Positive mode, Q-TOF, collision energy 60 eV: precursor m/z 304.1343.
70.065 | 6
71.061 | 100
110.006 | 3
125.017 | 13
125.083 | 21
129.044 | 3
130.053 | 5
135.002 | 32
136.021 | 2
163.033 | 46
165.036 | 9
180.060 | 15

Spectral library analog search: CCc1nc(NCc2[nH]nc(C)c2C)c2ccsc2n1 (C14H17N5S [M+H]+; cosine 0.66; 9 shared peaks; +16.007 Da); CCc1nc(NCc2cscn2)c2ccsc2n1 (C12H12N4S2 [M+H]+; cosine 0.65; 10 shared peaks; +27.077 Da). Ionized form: [M+H]+. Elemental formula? C13H17N7S. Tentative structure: CCc1nc(NCc2nnc(N(C)C)[nH]2)c2ccsc2n1.
